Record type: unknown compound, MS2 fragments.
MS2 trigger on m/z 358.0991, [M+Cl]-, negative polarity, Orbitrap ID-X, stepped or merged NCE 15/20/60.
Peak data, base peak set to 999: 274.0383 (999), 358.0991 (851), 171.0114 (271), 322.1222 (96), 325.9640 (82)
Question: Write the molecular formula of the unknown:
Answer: C15H21N3O3S
Question: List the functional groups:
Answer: amide, alcohol, piperidine, thiazole
Question: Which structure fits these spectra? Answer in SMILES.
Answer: NC(=O)C1(O)CCN(C(=O)c2scnc2C2CCCC2)CC1
